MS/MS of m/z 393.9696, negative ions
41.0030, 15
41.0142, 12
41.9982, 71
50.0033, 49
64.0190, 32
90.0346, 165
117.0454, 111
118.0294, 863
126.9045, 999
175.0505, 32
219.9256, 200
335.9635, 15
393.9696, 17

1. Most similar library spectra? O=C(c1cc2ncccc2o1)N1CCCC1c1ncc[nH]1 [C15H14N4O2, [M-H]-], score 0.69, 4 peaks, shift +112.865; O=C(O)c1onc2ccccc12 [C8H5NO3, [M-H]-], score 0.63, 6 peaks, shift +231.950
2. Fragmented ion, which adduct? [M-H]-
3. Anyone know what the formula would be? C14H10IN3O3
4. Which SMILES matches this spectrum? N#Cc1ccccc1OCC(=O)NN=Cc1ccc(I)o1
5. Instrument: Orbitrap ID-X, MSn scans merged into one pseudo-MS2
6. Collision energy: merged NCE 15/20/40/60
